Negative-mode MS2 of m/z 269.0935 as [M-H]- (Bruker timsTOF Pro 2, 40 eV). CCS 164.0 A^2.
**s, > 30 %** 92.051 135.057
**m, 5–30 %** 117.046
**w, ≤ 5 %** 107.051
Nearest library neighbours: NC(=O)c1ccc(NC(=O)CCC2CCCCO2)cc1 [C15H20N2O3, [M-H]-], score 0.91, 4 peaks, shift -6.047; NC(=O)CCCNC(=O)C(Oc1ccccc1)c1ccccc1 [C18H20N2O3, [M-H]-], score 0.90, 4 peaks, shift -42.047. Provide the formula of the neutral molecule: C15H14N2O3. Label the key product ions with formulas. 135.057 C7H7N2O-; 117.046 C7H5N2-; 107.051 C7H7O-; 92.051 C6H6N-. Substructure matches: amide; phenol; benzene ring. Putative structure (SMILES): Cc1ccc(O)c(C(=O)Nc2ccc(C(N)=O)cc2)c1.
